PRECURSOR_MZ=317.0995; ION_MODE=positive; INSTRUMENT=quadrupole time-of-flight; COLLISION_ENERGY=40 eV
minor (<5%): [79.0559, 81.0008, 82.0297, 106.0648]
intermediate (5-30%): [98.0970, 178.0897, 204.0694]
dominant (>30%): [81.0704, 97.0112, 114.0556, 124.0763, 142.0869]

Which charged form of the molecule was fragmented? [M+H]+. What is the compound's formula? C13H20N2O3S2. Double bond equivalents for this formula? 5. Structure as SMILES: CS(=O)(=O)C1CCCN(C(=O)NCc2cccs2)CC1.
